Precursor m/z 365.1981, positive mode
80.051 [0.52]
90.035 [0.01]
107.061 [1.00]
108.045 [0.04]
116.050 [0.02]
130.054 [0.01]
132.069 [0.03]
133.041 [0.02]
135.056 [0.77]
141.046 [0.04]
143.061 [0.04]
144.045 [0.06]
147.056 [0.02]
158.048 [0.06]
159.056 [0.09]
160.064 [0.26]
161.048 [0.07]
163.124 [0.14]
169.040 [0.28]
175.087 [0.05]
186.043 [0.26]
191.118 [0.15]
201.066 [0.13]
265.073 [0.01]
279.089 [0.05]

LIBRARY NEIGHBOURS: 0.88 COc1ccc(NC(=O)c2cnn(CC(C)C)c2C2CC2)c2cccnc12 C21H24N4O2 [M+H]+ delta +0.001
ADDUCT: [M+H]+
FORMULA: C21H24N4O2
SMILES: COc1ccc2cc(NC(=O)c3cnn(CC(C)C)c3C3CC3)ccc2n1
INSTRUMENT: Bruker timsTOF Pro 2
COLLISION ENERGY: 60 eV
CCS: 199.6
